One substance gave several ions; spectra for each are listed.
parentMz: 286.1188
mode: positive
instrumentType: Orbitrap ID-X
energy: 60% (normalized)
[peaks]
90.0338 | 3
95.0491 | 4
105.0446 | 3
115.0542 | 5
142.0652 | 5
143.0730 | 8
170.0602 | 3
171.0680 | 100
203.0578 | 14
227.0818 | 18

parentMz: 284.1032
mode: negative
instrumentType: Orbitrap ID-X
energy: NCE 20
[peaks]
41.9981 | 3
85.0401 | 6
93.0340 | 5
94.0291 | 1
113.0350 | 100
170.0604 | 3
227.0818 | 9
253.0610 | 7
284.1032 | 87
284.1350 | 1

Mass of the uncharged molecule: 285.1115 from 286.1188 as [M+H]+, 285.1105 from 284.1032 as [M-H]-.
formula: C15H15N3O3
fragments: from the [M-H]- precursor, 253.0610 C14H9N2O3-; 227.0818 C13H11N2O2-; 113.0350 C4H5N2O2-; 93.0340 C6H5O-; 85.0401 C3H5N2O-
smiles: CNC(=O)CNC(=O)c1ccnc(Oc2ccccc2)c1
